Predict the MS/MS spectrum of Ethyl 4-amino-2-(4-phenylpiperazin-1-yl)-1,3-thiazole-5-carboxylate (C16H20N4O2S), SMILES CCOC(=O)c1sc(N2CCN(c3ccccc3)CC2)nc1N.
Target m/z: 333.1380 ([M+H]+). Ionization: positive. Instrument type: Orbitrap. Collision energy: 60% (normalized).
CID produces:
Medium [5–30 %]:
101.0164 [C3H5N2S+] / 104.0491 [C7H6N+] / 140.0274 [C5H6N3S+] / 144.0804 [C10H10N+] / 146.0960 [C10H12N+] / 187.1102 / 287.0964 [C14H15N4OS+]
Tall [> 30 %]:
118.0647 [C8H8N+] / 120.0804 [C8H10N+] / 142.0430 [C5H8N3S+] / 168.0224 [C6H6N3OS+] / 188.1180
